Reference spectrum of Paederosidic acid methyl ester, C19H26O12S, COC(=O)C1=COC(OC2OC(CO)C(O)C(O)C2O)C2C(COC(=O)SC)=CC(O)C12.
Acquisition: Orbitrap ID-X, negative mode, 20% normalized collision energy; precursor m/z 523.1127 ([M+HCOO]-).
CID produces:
(44.998,100%) (CHO2-), (71.013,8%) (C3H3O2-),
(89.024,11%) (C3H5O3-), (161.045,11%) (C6H9O5-),
(179.055,13%) (C6H11O6-), (223.060,27%) (C11H11O5-),
(241.071,22%) (C11H13O6-), (315.053,15%) (C13H15O7S-),
(353.087,12%) (C16H17O9-), (385.113,67%) (C17H21O10-),
(429.103,8%) (C18H21O12-), (523.112,7%)
